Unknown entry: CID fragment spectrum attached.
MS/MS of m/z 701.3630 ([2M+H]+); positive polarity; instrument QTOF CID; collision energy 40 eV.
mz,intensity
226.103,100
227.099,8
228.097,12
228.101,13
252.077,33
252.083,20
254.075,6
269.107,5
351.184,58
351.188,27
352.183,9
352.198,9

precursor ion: C34H53N8O4S2+
formula: C17H26N4O2S
rdbe: 7
smiles: Cc1nc(C(=O)N2CCC(NC(=O)NC3CCCCC3)CC2)cs1
name: 1-cyclohexyl-3-[1-(2-methyl-1,3-thiazole-4-carbonyl)piperidin-4-yl]urea
